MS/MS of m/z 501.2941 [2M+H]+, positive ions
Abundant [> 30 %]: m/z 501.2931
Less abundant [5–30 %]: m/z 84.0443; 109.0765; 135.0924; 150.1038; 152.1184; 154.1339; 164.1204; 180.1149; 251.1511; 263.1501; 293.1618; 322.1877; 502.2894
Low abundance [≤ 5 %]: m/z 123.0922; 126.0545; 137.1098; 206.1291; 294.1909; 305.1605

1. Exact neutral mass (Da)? 250.1430
2. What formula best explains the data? C12H18N4O2
3. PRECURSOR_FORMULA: C24H37N8O4+
4. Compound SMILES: Cn1ncc2c1CCCN(C(=O)C1(O)CNC1)C2
5. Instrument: Bruker timsTOF Pro 2
6. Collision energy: 20/40/60 eV combined
7. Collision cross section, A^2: 209.7
